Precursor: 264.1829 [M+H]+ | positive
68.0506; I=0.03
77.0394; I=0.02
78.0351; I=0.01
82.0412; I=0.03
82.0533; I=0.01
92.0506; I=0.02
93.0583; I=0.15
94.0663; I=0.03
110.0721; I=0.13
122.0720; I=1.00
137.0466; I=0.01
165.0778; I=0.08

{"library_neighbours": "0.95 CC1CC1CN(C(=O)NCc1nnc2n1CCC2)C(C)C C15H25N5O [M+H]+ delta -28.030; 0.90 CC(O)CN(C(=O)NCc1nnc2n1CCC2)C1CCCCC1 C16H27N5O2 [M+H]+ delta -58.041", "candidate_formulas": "C10H22FN5O2 (-0.5 ppm), C13H21N5O (+3.9 ppm), C13H29NS2 (+5.6 ppm); 7 CHNOPSFCl formulas within 10 ppm", "formula": "C13H21N5O", "rdbe": "6", "smiles": "CCN(CC1CC1)C(=O)NCc1nnc2n1CCC2", "instrument": "Bruker timsTOF Pro 2", "collision_energy": "60 eV"}
